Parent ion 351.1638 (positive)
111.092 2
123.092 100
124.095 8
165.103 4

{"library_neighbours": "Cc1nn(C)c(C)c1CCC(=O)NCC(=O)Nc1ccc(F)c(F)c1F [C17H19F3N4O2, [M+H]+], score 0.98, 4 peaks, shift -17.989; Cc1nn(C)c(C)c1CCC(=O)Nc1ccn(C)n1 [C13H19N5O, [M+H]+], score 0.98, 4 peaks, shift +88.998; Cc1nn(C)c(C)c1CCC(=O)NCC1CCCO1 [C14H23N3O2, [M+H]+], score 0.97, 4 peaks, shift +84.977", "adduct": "[M+H]+", "formula": "C17H20F2N4O2", "fragments": "165.103 C9H13N2O+, 123.092 C7H11N2+", "rdbe": "9", "smiles": "Cc1nn(C)c(C)c1CCC(=O)NCC(=O)Nc1ccc(F)c(F)c1", "name": "N-{[(3,4-difluorophenyl)carbamoyl]methyl}-3-(1,3,5-trimethyl-1H-pyrazol-4-yl)propanamide", "instrument": "Bruker timsTOF Pro 2", "collision_energy": "40 eV", "ccs": "172.3"}
